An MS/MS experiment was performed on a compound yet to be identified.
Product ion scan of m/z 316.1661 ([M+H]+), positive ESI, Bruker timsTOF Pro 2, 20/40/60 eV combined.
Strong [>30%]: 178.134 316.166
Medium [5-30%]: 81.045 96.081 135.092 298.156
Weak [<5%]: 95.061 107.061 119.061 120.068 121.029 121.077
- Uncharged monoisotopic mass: 315.1583
- Deduce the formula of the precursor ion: C17H22N3O3+
- Peak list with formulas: 298.156 C17H20N3O2+, 178.134 C10H16N3+, 135.092 C8H11N2+, 121.077 C7H9N2+, 120.068 C7H8N2+, 107.061 C6H7N2+, 96.081 C6H10N+, 81.045 C4H5N2+
- Label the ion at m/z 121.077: C7H9N2+
- Neutral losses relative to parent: H2O (water) to 298.156
- What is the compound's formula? C17H21N3O3
- RDBE: 9
- Which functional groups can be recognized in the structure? carboxylic acid, tertiary amine, benzene ring, piperidine, pyrazole
- Connectivity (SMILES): O=C(O)c1ccccc1OCCN1CCCC(c2ccn[nH]2)C1
